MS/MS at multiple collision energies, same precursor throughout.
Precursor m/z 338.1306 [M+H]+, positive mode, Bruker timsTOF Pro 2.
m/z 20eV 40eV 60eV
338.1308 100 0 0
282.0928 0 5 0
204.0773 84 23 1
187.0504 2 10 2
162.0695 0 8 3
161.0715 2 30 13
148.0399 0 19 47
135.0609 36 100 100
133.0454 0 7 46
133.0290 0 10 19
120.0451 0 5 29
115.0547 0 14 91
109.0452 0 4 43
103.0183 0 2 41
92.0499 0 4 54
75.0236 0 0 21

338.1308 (C19H17FN3O2+) rules the low-energy spectrum, and 135.0609 (C9H8F+) rules the high-energy one.
{"formula": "C19H16FN3O2", "name": "N-(6-fluoro-2,3-dihydro-1H-inden-1-yl)-3-(5-methyl-1,3,4-oxadiazol-2-yl)benzamide", "smiles": "Fc1ccc2c(c1)C(NC(=O)c1cccc(-c3nnc(C)o3)c1)CC2"}
